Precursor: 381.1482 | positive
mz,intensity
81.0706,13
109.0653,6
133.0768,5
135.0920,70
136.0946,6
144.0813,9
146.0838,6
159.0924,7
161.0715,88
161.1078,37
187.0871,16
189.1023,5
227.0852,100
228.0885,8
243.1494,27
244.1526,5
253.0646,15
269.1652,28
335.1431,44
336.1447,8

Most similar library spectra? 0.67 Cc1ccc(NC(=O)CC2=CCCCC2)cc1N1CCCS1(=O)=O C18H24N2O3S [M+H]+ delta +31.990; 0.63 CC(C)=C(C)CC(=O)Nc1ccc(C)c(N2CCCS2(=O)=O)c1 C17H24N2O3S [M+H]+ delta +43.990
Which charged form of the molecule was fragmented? [M+H]+
Formula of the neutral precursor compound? C18H24N2O5S
Interpreted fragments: 335.1431 C17H23N2O3S+, 161.0715 C9H9N2O+, 135.0920 C8H11N2+
Any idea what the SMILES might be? c1cc(C)c(N2CCCS2(=O)=O)cc1NC(=O)C1CCCC(C(=O)O)C1
Exam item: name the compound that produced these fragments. 3-{[3-(1,1-dioxo-1lambda6,2-thiazolidin-2-yl)-4-methylphenyl]carbamoyl}cyclohexane-1-carboxylic acid
Which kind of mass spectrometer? Bruker timsTOF Pro 2
Collision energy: 40 eV
Collision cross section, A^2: 187.5
